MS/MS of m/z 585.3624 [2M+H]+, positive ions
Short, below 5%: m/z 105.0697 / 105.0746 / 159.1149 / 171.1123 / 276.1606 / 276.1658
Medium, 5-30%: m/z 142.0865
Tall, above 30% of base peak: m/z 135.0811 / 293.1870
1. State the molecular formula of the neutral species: C16H24N2O3
2. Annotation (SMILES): COc1cc(C)ccc1CNC(=O)C1(CN)CCOCC1
3. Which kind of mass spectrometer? Bruker timsTOF Pro 2
4. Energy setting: 40 eV
5. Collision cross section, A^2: 245.1
